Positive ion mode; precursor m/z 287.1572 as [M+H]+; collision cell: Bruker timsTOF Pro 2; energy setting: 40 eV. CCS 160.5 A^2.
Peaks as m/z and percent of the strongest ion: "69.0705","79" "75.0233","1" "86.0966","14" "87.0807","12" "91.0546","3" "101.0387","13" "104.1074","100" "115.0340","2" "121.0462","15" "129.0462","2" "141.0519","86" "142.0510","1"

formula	C14H20F2N2O2
smiles	CC(C)C(CO)NC(=O)NCCc1cccc(F)c1F
name	1-[2-(2,3-difluorophenyl)ethyl]-3-[(2S)-1-hydroxy-3-methylbutan-2-yl]urea
